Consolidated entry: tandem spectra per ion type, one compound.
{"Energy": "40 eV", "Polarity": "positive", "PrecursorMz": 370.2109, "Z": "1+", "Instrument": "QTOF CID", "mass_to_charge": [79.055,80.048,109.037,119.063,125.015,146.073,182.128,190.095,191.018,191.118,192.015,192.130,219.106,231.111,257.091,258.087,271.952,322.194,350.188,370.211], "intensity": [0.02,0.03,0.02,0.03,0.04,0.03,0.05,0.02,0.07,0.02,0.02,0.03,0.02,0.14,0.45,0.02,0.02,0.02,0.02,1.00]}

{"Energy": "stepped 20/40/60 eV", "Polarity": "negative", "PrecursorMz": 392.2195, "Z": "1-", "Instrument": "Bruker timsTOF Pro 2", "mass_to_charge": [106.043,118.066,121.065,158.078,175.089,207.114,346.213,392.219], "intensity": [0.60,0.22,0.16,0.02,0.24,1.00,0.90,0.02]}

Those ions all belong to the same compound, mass 347.2217 from 370.2109 as [M+Na]+, 347.2213 from 392.2195 as [M+HCOO]-.
formula	C19H29N3O3
fragments	from the [M+Na]+ precursor, 257.091 C12H14N2NaO3+
smiles	COc1ccccc1CCNC(=O)CNC(=O)NC1CCC(C)CC1
